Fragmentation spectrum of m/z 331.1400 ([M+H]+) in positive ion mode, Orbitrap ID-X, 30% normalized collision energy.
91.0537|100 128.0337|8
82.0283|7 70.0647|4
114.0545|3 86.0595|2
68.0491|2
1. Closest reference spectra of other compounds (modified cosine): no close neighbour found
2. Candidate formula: C16H18N4O4
3. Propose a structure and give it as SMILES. n1nc(C(=O)N2CCC(OCc3ccccc3)C2)cn1CC(=O)O
